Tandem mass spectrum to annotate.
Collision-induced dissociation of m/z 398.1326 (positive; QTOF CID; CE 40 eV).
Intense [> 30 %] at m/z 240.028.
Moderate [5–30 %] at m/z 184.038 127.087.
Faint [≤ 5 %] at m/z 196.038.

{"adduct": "[M+H]+", "formula": "C18H18F3N3O4", "smiles": "COC(=O)N1CCN(C(=O)c2cc3ccc(C(F)(F)F)cc3[nH]c2=O)CC1C"}
